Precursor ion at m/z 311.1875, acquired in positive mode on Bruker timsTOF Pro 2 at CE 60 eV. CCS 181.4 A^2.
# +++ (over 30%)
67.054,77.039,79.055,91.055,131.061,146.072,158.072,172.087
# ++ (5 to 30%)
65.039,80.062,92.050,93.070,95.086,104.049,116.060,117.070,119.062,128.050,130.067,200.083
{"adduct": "[M+H]+", "precursor_ion": "C18H23N4O+", "formula": "C18H22N4O", "rdbe": "10", "smiles": "O=C(CCc1nncn1-c1ccccc1)NC(C1CC1)C1CC1"}
